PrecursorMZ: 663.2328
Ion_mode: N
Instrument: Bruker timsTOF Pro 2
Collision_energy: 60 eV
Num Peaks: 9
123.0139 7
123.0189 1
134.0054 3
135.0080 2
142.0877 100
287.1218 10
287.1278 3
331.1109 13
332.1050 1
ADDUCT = [2M-H]-
NEUTRAL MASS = 332.1195
FORMULA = C17H20N2O3S
FRAGMENTS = 142.0877 C7H12NO2-
SMILES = O=C(CCc1nc2ccccc2s1)NC1(C(=O)O)CCCCC1
